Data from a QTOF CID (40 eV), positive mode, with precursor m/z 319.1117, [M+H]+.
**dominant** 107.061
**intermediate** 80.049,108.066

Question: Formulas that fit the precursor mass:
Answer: C16H18N2O3S (+1.9 ppm), C14H20FO5P (+3.7 ppm), C17H19O4P (+7.3 ppm); 64 CHNOPSFCl formulas within 10 ppm
Question: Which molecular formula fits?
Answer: C16H18N2O3S
Question: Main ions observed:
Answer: 107.061 C6H7N2+
Question: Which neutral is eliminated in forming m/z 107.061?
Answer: C10H12O3S
Question: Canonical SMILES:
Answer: CC(=O)Nc1ccc(NS(=O)(=O)c2ccc(C)cc2C)cc1
